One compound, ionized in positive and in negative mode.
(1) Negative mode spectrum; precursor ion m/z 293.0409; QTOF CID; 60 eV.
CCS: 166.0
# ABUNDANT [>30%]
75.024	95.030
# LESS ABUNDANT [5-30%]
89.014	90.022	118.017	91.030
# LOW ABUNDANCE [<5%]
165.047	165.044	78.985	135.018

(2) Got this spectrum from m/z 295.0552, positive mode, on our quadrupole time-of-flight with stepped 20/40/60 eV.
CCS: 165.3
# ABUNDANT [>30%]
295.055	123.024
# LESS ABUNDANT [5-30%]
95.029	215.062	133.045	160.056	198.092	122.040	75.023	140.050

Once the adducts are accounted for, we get 294.0482 from 293.0409 as [M-H]-, 294.0479 from 295.0552 as [M+H]+.
1. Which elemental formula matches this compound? C13H11FN2O3S
2. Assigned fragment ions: from the [M-H]- precursor, 118.017 C6H2N2O-; 95.030 C6H4F-; 90.022 C5H2N2-; 89.014 C5HN2-; 75.024 C6H3-
3. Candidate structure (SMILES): CS(=O)(=O)c1ccc(NC(=O)c2ccccc2F)cn1
